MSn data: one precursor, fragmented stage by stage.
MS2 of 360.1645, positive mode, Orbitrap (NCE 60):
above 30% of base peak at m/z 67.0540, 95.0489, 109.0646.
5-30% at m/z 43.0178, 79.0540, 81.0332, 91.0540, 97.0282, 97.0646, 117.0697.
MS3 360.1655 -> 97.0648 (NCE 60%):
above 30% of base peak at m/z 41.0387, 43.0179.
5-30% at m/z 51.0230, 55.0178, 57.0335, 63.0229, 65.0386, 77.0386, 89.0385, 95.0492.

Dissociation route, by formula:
C16H26NO8+ -(C10H17NO7)-> C6H9O+
Precursor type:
[M+NH4]+
Which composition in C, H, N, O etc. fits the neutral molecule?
C16H22O8
Into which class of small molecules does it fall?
Organic acids and derivatives > Carboxylic acids and derivatives > Tricarboxylic acids and derivatives
Identify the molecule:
6-(1,2-Dihydroxy-5,6-diacetoxy-3-heptenyl)-5,6-dihydro-2H-pyran-2-one
Candidate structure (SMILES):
CC(=O)OC(C)C(C=CC(O)C(O)C1CC=CC(=O)O1)OC(C)=O
Natural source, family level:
Lamiaceae
